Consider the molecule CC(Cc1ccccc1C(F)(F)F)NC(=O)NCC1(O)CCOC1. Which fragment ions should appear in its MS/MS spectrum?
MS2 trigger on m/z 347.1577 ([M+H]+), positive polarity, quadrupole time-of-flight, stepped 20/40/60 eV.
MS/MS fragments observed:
DOMINANT (above 30% of base peak):
118.0868 [C5H12NO2+] / 100.0763 [C5H10NO+]
INTERMEDIATE (5-30%):
347.1586 [C16H22F3N2O3+] / 329.1478 [C16H20F3N2O2+] / 164.0875 [C10H11FN+] / 159.0421 [C8H6F3+] / 147.0610 [C10H8F+] / 83.0498 [C5H7O+] / 82.0659 [C5H8N+] / 71.0500 [C4H7O+] / 70.0660 [C4H8N+]
MINOR (below 5%):
204.0999 [C10H13F3N+] / 184.0937 [C10H12F2N+] / 167.0670 [C10H9F2+] / 156.0622 / 144.0812 [C10H10N+] / 127.0550 / 109.0454
Collision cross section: 172.7
